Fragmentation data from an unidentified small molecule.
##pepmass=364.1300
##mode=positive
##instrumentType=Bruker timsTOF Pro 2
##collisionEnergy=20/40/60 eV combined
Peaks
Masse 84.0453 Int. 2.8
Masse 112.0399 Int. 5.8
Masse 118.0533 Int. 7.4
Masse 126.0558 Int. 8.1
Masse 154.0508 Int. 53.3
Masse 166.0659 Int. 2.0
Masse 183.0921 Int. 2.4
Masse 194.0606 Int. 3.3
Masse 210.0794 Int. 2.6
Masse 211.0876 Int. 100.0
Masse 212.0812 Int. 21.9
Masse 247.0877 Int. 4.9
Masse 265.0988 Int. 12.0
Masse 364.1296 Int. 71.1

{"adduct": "[M+H]+", "formula": "C20H17N3O4", "smiles": "O=C(CCN1C(=O)CCC1=O)Nc1ccc(-c2nc3ccccc3o2)cc1"}
